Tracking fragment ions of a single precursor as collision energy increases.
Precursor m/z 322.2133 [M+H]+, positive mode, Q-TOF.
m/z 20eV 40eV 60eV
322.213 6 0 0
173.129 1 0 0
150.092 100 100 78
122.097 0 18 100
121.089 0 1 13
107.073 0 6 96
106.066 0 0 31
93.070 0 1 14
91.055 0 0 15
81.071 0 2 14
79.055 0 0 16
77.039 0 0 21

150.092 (C9H12NO+) dominates at low energy and 122.097 (C8H12N+) at high energy.
Deduce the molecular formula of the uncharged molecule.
C17H27N3O3
In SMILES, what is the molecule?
c1(OC)cc(C)c(CN2CCCC(O)(CC(=O)NC)C2)c(C)n1
Structure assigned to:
2-{3-hydroxy-1-[(6-methoxy-2,4-dimethylpyridin-3-yl)methyl]piperidin-3-yl}-N-methylacetamide
